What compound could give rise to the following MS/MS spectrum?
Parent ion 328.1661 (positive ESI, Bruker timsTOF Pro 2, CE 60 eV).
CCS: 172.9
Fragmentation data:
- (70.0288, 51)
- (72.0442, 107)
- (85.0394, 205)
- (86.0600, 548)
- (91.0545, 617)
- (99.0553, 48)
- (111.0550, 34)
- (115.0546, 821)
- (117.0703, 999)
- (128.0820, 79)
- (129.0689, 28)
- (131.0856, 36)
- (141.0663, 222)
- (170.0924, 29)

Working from [M+H]+: M = 328.1661 - 1.0073 = 327.1588 Da.
Mass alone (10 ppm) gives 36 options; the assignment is C18H21N3O3, error +1.6 ppm, RDBE 10.
Identify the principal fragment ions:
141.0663 C6H9N2O2+, loss of C12H13NO
117.0703 C9H9+, loss of C9H13N3O3
115.0546 C9H7+, loss of C9H15N3O3
91.0545 C7H7+, loss of C11H15N3O3; benzyl/tropylium
86.0600 C4H8NO+, loss of C14H14N2O2
Substructures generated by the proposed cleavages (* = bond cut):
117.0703 *CC=Cc1ccccc1
115.0546 *CC=Cc1ccccc1
86.0600 *C1CN(*)CCO1
All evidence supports C18H21N3O3 with the connectivity o1c(C)nnc1C1CN(C(=O)CCC=Cc2ccccc2)CCO1.
